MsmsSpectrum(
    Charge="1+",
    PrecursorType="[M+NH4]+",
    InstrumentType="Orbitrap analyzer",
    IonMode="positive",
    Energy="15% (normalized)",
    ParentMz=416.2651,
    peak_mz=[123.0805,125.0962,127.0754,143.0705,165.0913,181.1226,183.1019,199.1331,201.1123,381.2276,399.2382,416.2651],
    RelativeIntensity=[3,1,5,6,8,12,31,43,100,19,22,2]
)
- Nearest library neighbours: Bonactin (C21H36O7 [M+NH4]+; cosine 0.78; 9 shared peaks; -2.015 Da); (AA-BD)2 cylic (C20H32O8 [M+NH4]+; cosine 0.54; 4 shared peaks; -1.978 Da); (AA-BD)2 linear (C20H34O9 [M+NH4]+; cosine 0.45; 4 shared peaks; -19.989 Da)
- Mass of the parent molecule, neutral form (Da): 398.2305
- Molecular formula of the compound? C21H34O7
- Which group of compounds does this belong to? Carboxylic acids and derivatives / Dicarboxylic acids and derivatives
- What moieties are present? carboxylic acid; ester; ketone
- What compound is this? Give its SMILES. CCC(CC1CCC(C(C)C(=O)O)O1)OC(=O)C(C)C1CCC(CC(C)=O)O1
